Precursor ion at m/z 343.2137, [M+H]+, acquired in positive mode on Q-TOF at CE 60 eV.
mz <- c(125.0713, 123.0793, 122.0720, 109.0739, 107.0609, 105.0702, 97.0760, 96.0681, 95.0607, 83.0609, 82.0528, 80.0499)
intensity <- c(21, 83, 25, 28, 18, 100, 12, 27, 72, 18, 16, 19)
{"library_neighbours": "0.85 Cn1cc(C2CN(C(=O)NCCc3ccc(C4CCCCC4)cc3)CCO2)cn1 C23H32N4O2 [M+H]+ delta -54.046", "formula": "C19H26N4O2", "fragments": "105.0702 C8H9+; 96.0681 C5H8N2+; 95.0607 C5H7N2+", "smiles": "Cc1ccc(C(C)CNC(=O)N2CCOC(c3cnn(C)c3)C2)cc1"}
